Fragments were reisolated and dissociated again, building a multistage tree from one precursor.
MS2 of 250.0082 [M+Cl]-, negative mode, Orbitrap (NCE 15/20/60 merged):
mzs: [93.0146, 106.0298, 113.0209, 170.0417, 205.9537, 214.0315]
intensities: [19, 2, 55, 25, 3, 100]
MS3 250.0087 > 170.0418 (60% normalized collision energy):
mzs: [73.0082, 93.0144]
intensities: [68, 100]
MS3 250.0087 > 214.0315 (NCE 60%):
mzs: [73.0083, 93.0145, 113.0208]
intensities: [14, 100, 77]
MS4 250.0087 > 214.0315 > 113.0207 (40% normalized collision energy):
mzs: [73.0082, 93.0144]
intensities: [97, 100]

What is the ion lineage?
C9H7ClF2NO3- -(CHClO2)-> C8H6F2NO-
C9H7ClF2NO3- -(ClH)-> C9H6F2NO3- -(C3H3NO3)-> C6H3F2-
formula	C9H7F2NO3
smiles	O=C(O)CNC(=O)c1ccc(F)c(F)c1
name	2-[(3,4-difluorophenyl)formamido]acetic acid
